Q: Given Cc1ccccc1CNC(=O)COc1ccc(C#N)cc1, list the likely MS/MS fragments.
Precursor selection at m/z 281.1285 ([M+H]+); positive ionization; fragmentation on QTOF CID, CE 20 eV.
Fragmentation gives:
>30%: m/z 105.0706 [C8H9+]
5-30%: m/z 132.0451 [C8H6NO+] 189.0663 [C10H9N2O2+]
<5%: m/z 77.0395 [C6H5+] 161.0708 [C9H9N2O+]
Ion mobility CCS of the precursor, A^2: 174.0
